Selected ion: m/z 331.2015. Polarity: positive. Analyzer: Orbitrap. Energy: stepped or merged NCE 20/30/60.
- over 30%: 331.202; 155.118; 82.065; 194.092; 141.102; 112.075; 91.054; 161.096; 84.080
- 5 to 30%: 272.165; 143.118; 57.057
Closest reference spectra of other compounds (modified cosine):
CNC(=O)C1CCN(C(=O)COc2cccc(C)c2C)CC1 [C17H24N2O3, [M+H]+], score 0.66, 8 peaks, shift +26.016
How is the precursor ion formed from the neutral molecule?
[M+H]+
Candidate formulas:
C19H26N2O3 (-0.4 ppm), C9H24F2N8O3 (+0.8 ppm), C16H30ClF3O (+1.5 ppm); 15 CHNOPSFCl formulas within 5 ppm
Top-ranked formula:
C19H26N2O3
Main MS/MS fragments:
155.118 C8H15N2O+, 141.102 C7H13N2O+, 82.065 C5H8N+
Anyone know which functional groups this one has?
amide, benzene ring, piperidine
Any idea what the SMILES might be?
c1(OCC(=O)N2CCC(C(=O)NC)CC2)ccc2c(c1)CCCC2
